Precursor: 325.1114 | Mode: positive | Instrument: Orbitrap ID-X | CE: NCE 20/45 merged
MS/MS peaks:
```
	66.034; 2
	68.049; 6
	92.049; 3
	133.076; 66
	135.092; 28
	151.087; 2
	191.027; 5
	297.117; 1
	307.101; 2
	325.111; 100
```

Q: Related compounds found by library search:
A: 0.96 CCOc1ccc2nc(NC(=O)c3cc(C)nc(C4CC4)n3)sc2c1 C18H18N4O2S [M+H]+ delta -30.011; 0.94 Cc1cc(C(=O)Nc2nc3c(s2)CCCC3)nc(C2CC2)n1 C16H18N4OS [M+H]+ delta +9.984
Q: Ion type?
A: [M+H]+
Q: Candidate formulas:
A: C7H20ClF2N6O2P (-0.2 ppm), C17H16N4OS (-1.1 ppm), C9H18ClFN8S (-2.0 ppm), C14H23ClFO3P (-5.0 ppm); 32 CHNOPSFCl formulas within 5 ppm
Q: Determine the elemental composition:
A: C17H16N4OS
Q: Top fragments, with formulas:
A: 191.027 C9H7N2OS+; 135.092 C8H11N2+; 133.076 C8H9N2+
Q: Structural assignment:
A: Cc1cc(C(=O)Nc2nc3c(C)cccc3s2)nc(C2CC2)n1
